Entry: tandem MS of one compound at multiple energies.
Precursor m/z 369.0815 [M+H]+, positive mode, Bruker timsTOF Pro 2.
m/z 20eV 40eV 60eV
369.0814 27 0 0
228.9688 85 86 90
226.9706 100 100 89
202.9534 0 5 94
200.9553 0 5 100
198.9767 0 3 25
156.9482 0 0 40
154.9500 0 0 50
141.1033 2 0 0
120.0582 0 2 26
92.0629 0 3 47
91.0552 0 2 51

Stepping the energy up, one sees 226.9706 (C9H8BrO2+) lose its lead to 200.9553 (C7H6BrO2+).
What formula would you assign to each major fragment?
226.9706 C9H8BrO2+; 200.9553 C7H6BrO2+; 198.9767 C8H8BrO+; 154.9500 C6H4Br+; 120.0582 C8H8O+; 92.0629 C7H8+; 91.0552 C7H7+
Which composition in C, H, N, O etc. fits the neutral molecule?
C16H21BrN2O3
Suggested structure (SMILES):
O1CCOc2cc(Br)c(CN3CCCN(C(C)=O)CC3)cc21
